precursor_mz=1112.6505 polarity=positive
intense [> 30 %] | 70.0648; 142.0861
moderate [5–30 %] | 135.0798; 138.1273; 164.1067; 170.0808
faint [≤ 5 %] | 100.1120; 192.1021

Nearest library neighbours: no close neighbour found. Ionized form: [M+H]+. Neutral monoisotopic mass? 1111.6417. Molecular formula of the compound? C57H89N7O15. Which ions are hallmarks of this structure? 70.0648 = pyrrolinium (proline/pyrrolidine immonium). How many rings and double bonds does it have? 17. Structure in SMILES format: C1CC(C(=O)N(C)C(CC(C)C)C(=O)NC2C(=O)NC(C(C)CC)C(O)CC(=O)OC(C(C)C)C(=O)C(C)C(=O)NC(CC(C)C)C(=O)N3CCCC3C(=O)N(C)C(Cc3ccc(OC)cc3)C(=O)OC2C)N(C(=O)C(C)O)C1. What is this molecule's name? Didemnin B. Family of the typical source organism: Didemnidae. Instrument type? Orbitrap ID-X. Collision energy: 60% (normalized).
